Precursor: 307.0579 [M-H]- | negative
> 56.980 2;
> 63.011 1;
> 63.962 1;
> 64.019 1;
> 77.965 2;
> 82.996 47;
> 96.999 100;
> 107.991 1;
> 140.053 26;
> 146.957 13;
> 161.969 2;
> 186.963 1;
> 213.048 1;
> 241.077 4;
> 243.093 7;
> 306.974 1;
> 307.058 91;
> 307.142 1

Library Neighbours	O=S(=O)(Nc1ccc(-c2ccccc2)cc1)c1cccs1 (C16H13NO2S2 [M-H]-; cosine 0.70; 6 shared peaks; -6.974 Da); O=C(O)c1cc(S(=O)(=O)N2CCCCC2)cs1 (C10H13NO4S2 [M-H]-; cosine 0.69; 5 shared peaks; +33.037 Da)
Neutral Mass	308.0653
Formula	C14H16N2O2S2
Smiles	CCCN=C(NS(=O)(=O)c1cccs1)c1ccccc1
Instrument	Orbitrap ID-X, MSn scans merged into one pseudo-MS2
Collision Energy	merged NCE 20/40/45/60
